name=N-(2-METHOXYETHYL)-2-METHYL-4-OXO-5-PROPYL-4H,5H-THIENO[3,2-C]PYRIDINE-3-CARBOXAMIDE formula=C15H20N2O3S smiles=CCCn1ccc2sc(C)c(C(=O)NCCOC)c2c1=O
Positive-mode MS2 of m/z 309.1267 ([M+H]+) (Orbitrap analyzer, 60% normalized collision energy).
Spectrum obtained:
mz,intensity
59.049,9
164.016,29
191.027,15
192.011,26
194.027,3
210.022,100
233.075,2
234.059,23
252.069,20
